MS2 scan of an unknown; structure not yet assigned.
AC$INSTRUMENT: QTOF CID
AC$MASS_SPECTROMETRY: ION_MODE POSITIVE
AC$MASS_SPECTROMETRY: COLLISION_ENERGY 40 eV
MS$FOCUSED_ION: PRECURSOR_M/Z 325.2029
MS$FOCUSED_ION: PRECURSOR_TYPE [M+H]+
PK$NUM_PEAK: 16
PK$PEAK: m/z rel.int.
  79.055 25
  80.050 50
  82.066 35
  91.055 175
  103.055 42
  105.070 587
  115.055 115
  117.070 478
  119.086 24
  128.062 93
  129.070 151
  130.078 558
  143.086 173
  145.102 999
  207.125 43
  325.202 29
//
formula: C19H24N4O
smiles: CCn1nncc1C(=O)N(C1CC1)C1CC(c2ccccc2C)C1
